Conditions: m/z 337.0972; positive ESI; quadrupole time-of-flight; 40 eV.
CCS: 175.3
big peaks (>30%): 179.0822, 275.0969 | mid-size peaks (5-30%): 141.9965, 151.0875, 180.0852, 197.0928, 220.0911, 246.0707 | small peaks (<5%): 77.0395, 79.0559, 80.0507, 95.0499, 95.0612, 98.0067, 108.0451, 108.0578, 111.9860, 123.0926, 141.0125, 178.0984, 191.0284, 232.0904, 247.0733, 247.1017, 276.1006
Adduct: [M+H]+
Neutral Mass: 336.0892
Precursor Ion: C14H17N4O4S+
Fragments: 275.0969 C13H15N4OS+, 247.1017 C12H15N4S+, 179.0822 C9H11N2O2+, 151.0875 C8H11N2O+, 141.9965 C5H4NO2S+
Formula: C14H16N4O4S
Rdbe: 9
Groups: carboxylic acid, amide, thiazole
Smiles: CCc1n[nH]c(=O)c(C(=O)NCc2nc(C(=O)O)cs2)c1CC
